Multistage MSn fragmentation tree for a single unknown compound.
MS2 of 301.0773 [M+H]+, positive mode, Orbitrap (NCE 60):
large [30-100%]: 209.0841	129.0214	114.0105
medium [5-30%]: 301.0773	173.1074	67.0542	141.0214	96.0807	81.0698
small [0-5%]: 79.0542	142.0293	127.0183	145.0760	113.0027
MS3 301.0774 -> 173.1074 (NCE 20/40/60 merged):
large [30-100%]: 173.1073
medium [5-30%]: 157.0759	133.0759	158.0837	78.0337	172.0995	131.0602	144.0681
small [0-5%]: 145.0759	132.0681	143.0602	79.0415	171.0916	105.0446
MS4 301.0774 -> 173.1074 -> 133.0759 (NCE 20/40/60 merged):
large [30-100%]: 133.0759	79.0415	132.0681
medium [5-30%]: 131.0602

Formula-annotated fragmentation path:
C13H18ClN2O2S+ -(C2H5ClO2S)-> C11H13N2+ -(C3H4)-> C8H9N2+
{"formula": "C13H17ClN2O2S", "smiles": "O=S1(=O)CCC2(CCCN(c3ccncc3Cl)C2)C1"}
